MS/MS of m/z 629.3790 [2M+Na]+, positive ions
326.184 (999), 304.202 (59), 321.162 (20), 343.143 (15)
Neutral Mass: 303.1947
Formula: C17H25N3O2
Instrument: Bruker timsTOF Pro 2
Collision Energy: 20 eV
Ccs: 258.2
